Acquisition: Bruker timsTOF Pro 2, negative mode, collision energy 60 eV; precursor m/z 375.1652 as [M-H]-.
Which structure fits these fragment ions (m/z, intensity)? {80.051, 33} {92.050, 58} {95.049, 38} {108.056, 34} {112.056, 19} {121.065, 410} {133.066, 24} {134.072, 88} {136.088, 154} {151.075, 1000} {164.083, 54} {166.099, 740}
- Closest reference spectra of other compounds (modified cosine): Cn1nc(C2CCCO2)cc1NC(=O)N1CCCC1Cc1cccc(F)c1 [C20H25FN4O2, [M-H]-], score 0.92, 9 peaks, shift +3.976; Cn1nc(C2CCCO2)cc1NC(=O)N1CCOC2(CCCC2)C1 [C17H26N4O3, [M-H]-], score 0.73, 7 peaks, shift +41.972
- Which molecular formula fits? C16H23F3N4O3
- What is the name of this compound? 3-[1-methyl-3-(oxolan-2-yl)-1H-pyrazol-5-yl]-1-[1,1,1-trifluoro-3-(oxolan-2-yl)propan-2-yl]urea
- Annotation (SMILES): Cn1nc(C2CCCO2)cc1NC(=O)NC(CC1CCCO1)C(F)(F)F
